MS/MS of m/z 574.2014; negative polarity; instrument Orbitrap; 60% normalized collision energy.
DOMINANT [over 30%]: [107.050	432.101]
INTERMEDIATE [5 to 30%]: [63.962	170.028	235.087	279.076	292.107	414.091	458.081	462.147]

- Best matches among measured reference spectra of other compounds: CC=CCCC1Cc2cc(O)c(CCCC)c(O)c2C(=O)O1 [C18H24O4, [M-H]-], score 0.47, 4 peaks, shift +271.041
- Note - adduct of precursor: [M-H]-
- Which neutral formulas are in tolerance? C31H33N3O6S (-0.6 ppm), C22H35FN7O6PS (-0.8 ppm), C29H32F3N3O4S (+3.7 ppm), C24H37ClF3NO9 (-3.9 ppm); 268 CHNOPSFCl formulas within 5 ppm
- Anyone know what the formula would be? C31H33N3O6S
- Determine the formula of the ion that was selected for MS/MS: C31H32N3O6S-
- What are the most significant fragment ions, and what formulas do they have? 235.087 C15H11N2O-; 170.028 C7H8NO2S-; 107.050 C7H7O-; 63.962 O2S-
- Connectivity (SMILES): COc1cc(C(=O)NS(=O)(=O)c2ccccc2C)ccc1Cc1cn(C)c2ccc(NC(=O)OC3CCCC3)cc12
- Proper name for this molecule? zafirlukast
